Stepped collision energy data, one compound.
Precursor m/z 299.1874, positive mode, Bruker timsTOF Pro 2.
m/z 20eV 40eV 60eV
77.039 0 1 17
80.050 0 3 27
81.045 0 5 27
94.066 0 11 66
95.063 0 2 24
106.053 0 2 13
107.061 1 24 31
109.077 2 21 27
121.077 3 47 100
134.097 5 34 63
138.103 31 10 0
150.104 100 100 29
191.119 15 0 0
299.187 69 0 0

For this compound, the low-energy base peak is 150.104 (C8H12N3+) and the high-energy base peak is 121.077 (C7H9N2+).
The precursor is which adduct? [M+H]+
Fragment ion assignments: 191.119 C11H15N2O+; 150.104 C8H12N3+; 138.103 C7H12N3+; 134.097 C9H12N+; 121.077 C7H9N2+; 109.077 C6H9N2+; 107.061 C6H7N2+; 106.053 C6H6N2+
Formula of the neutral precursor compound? C17H22N4O
Candidate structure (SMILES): Cc1ccc(NC(=O)CN2Cc3c[nH]nc3C(C)C2)cc1C
